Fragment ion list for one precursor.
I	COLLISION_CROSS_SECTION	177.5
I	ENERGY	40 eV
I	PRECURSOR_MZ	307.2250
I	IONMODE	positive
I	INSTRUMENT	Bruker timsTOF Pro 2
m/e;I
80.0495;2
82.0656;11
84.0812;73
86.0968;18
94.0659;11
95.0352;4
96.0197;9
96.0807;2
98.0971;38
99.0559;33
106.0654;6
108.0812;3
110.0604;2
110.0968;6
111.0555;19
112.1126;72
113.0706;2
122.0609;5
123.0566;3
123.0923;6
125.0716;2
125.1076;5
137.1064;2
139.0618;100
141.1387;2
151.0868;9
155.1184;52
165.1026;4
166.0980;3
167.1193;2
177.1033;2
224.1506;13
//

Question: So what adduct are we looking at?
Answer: [M+H]+
Question: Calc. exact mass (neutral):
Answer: 306.2168
Question: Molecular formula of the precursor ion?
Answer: C15H27N6O+
Question: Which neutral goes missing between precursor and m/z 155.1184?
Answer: C7H12N4
Question: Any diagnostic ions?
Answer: 84.0812 = tetrahydropyridinium (piperidine type)
Question: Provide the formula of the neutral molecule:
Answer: C15H26N6O
Question: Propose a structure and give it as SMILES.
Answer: CC1CCN(CCNC(=O)c2cnnn2C2CCNCC2)C1
